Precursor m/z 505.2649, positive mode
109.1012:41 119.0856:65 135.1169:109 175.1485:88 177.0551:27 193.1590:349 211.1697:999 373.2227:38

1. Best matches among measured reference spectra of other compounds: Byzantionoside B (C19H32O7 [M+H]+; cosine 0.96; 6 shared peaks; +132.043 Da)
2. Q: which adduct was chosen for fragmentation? [M+H]+
3. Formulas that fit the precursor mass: C19H43ClFN6O2PS (-0.4 ppm), C24H40O11 (+1.1 ppm), C18H41FN6O5S2 (+2.4 ppm), C33H38ClFO (-3.8 ppm), C26H37F5N2S (-4.2 ppm); 109 CHNOPSFCl formulas within 5 ppm
4. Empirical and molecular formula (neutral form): C24H40O11
5. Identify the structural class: Fatty Acyls / Fatty acyl glycosides
6. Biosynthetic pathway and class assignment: Terpenoids; Apocarotenoids; Apocarotenoids(ε-)
7. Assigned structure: CC1=CC(=O)CC(C)(C)C1CCC(C)OC1OC(COC2OCC(O)C(O)C2O)C(O)C(O)C1O
8. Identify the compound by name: 2-Cyclohexen-1-one, 3,5,5-trimethyl-4-(3-((6-O-beta-D-xylopyranosyl-beta-D-glucopyranosyl)oxy)butyl)-
9. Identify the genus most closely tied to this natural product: Salacia
10. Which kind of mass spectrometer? Orbitrap ID-X
11. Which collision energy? 20% (normalized)
